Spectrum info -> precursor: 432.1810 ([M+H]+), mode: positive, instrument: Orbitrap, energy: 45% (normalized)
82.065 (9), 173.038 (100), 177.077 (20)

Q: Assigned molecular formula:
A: C19H25N7O3S
Q: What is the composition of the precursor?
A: C19H26N7O3S+
Q: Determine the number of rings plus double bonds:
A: 11
Q: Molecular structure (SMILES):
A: Cc1nn(C)c(C)c1S(=O)(=O)N1CCC(COc2ccc3nnc(C4CC4)n3n2)C1
